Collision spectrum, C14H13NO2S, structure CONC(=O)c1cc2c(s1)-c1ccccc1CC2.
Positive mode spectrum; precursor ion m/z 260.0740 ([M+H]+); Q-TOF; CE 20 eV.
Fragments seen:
m/z 260.0742, 0.034 "C14H14NO2S+"; 229.0560, 1.000 "C13H11NOS+"; 228.0482, 0.050 "C13H10NOS+"; 213.0370, 0.068 "C13H9OS+"; 200.0535, 0.246 "C12H10NS+"; 185.0421, 0.056 "C12H9S+"; 184.0346, 0.060 "C12H8S+".
